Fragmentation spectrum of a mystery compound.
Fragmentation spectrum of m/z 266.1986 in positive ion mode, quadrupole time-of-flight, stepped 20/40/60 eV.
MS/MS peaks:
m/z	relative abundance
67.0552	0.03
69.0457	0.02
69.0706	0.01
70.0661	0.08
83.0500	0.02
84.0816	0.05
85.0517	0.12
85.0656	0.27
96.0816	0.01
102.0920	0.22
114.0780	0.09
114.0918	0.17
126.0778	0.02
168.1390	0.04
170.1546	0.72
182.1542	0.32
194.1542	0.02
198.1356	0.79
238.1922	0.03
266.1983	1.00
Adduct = [M+H]+
Neutral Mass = 265.1903
Precursor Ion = C13H24N5O+
Fragments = 198.1356 C8H16N5O+; 182.1542 C11H20NO+; 170.1546 C10H20NO+; 114.0918 C6H12NO+; 114.0780 C3H8N5+; 102.0920 C5H12NO+; 85.0656 C5H9O+; 85.0517 C2H5N4+
Formula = C13H23N5O
Rdbe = 5
Groups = tertiary amine
Smiles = Cn1nnc(CN(CC2CCCO2)C2CCCC2)n1
